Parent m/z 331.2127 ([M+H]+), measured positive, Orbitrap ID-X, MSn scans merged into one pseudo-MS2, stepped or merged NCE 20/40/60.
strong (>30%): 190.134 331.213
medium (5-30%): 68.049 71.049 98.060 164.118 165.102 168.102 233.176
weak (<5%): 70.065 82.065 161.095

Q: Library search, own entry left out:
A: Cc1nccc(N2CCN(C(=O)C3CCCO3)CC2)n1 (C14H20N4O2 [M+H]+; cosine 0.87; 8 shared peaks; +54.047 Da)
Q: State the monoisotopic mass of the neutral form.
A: 330.2056
Q: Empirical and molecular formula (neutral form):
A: C18H26N4O2
Q: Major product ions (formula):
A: 233.176 C13H21N4+; 190.134 C11H16N3+; 168.102 C9H14NO2+; 98.060 C5H8NO+; 71.049 C4H7O+
Q: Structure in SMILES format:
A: Cc1nc(C2CC2)nc(N2CCN(C(=O)C3CCCO3)CC2)c1C
